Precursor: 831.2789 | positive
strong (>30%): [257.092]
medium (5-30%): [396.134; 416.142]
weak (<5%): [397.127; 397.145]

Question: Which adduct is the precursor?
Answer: [2M+H]+
Question: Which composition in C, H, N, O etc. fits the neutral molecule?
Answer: C21H19F2N3O4
Question: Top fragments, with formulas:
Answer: 257.092 C14H13N2O3+
Question: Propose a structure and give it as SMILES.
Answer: Cc1noc(C)c1CC(=O)Nc1cccc(C(=O)Nc2cccc(OC(F)F)c2)c1
Question: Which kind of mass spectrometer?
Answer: Bruker timsTOF Pro 2
Question: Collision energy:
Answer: 40 eV
Question: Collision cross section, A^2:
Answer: 279.1
